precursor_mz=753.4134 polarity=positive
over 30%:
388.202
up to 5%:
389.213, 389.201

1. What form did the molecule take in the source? [2M+Na]+
2. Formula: C19H31N3O2S
3. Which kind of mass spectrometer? Bruker timsTOF Pro 2
4. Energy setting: 20/40/60 eV combined
5. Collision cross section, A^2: 275.0
